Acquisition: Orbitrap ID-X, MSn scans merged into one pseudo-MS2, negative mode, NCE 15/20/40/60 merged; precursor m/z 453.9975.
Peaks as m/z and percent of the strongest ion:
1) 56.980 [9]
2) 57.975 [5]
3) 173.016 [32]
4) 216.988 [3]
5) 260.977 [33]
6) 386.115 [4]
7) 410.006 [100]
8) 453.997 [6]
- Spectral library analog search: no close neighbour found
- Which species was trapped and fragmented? [M-H]-
- What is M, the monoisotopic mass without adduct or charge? 455.0053
- State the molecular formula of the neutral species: C22H14ClNO4S2
- Key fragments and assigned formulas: 410.006 C21H13ClNO2S2-, 260.977 C13H6ClO2S-, 173.016 C11H6Cl-, 57.975 CNS-, 56.980 C2HS-
- Elucidated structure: O=C(O)c1cc(-c2ccc(C=C3SC(=S)N(Cc4ccccc4)C3=O)o2)ccc1Cl
- Identified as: 4E2RCat
